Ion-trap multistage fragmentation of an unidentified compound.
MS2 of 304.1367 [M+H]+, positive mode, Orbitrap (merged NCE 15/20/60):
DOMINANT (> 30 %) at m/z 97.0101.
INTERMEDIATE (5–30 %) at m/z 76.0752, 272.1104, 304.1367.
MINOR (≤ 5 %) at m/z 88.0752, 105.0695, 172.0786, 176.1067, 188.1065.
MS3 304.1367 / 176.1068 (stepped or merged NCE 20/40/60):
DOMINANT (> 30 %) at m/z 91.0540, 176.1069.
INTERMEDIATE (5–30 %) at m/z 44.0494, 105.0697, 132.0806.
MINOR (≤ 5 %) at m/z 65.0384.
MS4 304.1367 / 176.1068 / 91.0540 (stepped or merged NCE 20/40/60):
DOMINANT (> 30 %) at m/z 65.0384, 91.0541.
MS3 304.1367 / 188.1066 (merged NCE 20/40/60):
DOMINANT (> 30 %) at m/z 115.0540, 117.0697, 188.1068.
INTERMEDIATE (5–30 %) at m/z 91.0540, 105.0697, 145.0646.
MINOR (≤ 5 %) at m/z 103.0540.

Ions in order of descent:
C17H22NO2S+, minus C6H8OS gives C11H14NO+, minus C4H7NO gives C7H7+
C17H22NO2S+, minus C5H8OS gives C12H14NO+
What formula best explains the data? C17H21NO2S. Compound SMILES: c1cccc(CCC(=O)N(CCOC)Cc2ccsc2)c1.
